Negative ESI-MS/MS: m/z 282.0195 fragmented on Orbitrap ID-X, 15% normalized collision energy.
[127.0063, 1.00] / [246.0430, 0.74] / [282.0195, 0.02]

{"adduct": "[M+Cl]-", "formula": "C12H10ClN3O", "groups": "urea, benzene ring, pyridine, aryl chloride", "smiles": "O=C(Nc1ccccc1)Nc1ccnc(Cl)c1", "name": "Forchlorfenuron"}
